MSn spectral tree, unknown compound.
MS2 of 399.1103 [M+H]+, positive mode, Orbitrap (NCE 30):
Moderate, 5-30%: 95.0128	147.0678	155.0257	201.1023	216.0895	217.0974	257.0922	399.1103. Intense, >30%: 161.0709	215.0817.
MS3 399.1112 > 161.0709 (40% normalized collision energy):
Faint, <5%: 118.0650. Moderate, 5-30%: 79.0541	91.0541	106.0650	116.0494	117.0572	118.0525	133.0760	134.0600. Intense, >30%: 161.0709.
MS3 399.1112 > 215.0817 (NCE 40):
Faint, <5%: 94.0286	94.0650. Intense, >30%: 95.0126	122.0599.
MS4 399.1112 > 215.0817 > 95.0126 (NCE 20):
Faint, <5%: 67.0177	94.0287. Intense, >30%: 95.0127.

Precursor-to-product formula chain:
C21H20ClN2O4+ -(C12H11ClO3)-> C9H9N2O+
C21H20ClN2O4+ -(C9H9ClO2)-> C12H11N2O2+ -(C7H8N2)-> C5H3O2+
1. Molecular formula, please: C21H19ClN2O4
2. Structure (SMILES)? Cc1ccc(NC(=O)c2ccco2)cc1NC(=O)COc1ccc(Cl)cc1C
3. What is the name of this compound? N-(3-{[(4-chloro-2-methylphenoxy)acetyl]amino}-4-methylphenyl)-2-furamide
